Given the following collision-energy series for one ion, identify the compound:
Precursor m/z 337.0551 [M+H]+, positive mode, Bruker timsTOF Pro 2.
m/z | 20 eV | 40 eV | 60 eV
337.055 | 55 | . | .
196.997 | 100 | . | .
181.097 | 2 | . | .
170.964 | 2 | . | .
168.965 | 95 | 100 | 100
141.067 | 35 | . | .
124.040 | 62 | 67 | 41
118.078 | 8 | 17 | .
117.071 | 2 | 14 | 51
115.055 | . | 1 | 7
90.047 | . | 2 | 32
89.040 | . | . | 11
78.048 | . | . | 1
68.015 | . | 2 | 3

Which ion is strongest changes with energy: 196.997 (C9H10Br+) at the low end, 168.965 (C7H6Br+) at the high end.
fragments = 196.997 C9H10Br+, 168.965 C7H6Br+, 141.067 C6H9N2O2+, 124.040 C6H6NO2+, 118.078 C9H10+, 117.071 C9H9+
formula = C15H17BrN2O2
smiles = CCc1ocnc1C(=O)NCC(C)c1ccc(Br)cc1
